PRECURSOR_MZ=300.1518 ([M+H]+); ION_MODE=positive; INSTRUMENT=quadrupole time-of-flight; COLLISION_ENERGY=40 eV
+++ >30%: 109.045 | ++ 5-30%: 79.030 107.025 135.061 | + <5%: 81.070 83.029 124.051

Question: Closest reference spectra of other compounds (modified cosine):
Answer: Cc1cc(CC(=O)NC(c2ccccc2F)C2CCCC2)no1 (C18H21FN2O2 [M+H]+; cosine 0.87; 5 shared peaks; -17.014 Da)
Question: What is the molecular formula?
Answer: C17H18FN3O
Question: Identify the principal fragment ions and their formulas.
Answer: 135.061 C9H8F+; 124.051 C5H6N3O+; 109.045 C7H6F+; 107.025 C5H3N2O+; 79.030 C4H3N2+
Question: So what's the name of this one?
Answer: N-{[1-(4-fluorophenyl)cyclopentyl]methyl}pyrazine-2-carboxamide
Question: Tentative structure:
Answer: O=C(NCC1(c2ccc(F)cc2)CCCC1)c1cnccn1
